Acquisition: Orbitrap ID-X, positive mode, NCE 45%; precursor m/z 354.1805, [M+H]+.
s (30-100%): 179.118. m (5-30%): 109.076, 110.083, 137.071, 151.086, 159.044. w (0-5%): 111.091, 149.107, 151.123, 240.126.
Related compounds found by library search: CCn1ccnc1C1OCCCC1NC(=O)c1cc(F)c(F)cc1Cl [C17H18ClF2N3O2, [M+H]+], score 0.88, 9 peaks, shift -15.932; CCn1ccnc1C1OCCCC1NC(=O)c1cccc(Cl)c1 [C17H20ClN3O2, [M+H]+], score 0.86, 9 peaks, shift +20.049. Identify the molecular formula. C20H23N3O3. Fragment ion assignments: 179.118 C10H15N2O+; 159.044 C10H7O2+; 151.123 C9H15N2+; 151.086 C8H11N2O+; 137.071 C7H9N2O+; 111.091 C6H11N2+; 110.083 C6H10N2+; 109.076 C6H9N2+. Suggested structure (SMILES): CCn1ccnc1C1OCCCC1NC(=O)c1oc2ccccc2c1C.
